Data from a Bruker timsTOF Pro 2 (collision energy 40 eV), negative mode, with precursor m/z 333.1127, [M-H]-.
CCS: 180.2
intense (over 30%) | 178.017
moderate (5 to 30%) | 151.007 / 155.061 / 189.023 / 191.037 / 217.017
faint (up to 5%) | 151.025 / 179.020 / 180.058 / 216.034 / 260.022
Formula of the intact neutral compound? C16H19ClN4O2. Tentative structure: CCN(CC)C(=O)CCC(=O)Nc1ccc2cc(Cl)cnc2n1.
